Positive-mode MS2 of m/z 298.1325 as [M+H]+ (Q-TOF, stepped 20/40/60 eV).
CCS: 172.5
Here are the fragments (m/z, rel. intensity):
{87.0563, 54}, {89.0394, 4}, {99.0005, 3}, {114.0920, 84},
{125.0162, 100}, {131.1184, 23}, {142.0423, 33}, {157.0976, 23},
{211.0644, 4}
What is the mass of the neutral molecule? 297.1244
What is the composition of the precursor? C14H21ClN3O2+
Give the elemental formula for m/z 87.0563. C3H7N2O+
Precursor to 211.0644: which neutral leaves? C4H9NO
Anything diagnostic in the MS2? 125.0162 = chlorobenzyl
Predicted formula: C14H20ClN3O2
double_bond_equivalents: 6
Can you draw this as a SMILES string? CC(C)C(=O)NCCNC(=O)NCc1ccccc1Cl
